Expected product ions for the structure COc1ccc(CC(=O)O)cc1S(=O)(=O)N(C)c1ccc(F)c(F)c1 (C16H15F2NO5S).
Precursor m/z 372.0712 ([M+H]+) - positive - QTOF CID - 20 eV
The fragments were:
(143.0550, 100)
(229.0172, 55) C9H9O5S+
(142.0476, 14) C7H6F2N+
(181.0505, 7)
(372.0713, 4) C16H16F2NO5S+
(158.0423, 3)
(165.0559, 3)
(247.0278, 3)
CCS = 172.5
